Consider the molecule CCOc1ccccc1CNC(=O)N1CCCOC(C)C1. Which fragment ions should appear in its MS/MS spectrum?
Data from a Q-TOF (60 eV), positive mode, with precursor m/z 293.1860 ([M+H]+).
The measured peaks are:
strong (>30%): 91.055
medium (5-30%): 65.039 77.039 79.055 107.050 115.055
weak (<5%): 70.066 72.081 98.097 105.071 135.081
